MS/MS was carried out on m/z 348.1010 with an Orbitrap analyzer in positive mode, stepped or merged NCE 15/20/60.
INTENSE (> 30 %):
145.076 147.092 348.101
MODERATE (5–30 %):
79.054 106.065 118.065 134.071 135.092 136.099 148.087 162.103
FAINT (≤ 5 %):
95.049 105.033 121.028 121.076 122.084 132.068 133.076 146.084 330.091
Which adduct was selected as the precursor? [M+H]+. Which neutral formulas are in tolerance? C16H17N3O4S (-0.7 ppm), C11H18ClN7O2S (+1.7 ppm), C18H18ClNO4 (+3.7 ppm), C17H13N7S (-4.6 ppm); 44 CHNOPSFCl formulas within 5 ppm. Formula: C16H17N3O4S. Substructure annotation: carboxylic acid; sulfonamide; benzene ring; pyrimidine. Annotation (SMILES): Cc1ncc2c(n1)CCC(NS(=O)(=O)c1cccc(C(=O)O)c1)C2.
